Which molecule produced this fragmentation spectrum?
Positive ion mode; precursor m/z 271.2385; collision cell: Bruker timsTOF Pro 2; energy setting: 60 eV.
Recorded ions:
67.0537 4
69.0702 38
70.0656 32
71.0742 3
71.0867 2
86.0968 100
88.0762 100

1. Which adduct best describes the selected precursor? [M+H]+
2. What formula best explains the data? C15H30N2O2
3. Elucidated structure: CCC(C)(CNC(=O)CC(C)(C)C)N1CCOCC1
4. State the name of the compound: 3,3-dimethyl-N-[2-methyl-2-(morpholin-4-yl)butyl]butanamide
